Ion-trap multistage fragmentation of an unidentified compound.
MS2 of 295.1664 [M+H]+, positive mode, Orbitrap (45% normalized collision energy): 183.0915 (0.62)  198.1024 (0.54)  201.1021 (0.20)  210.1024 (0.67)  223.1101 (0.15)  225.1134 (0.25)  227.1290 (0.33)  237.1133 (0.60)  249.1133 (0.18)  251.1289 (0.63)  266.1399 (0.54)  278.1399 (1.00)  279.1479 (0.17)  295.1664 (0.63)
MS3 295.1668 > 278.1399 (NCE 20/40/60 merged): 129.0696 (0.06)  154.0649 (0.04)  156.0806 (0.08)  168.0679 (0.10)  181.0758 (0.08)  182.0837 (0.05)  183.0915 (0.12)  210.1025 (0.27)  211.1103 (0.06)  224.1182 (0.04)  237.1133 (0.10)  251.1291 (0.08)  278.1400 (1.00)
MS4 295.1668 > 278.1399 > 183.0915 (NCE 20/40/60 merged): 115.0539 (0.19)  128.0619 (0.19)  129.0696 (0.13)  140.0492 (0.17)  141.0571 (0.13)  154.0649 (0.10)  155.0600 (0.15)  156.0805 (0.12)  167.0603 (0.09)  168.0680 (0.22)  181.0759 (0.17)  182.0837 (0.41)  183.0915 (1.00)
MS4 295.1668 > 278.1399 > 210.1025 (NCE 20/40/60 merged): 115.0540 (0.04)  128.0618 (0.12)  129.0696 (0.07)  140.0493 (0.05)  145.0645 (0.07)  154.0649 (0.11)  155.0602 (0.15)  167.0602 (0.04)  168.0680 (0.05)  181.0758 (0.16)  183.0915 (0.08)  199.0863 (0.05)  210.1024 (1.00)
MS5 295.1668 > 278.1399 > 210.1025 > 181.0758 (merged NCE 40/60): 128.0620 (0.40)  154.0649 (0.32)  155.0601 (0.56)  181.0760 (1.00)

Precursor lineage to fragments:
C16H19N6+ -(H3N)-> C16H16N5+ -(C4H5N3)-> C12H11N2+
Formula: C16H18N6
Smiles: Cc1cc(-c2ccnc(Nc3cnn(C)c3)n2)ccc1CN
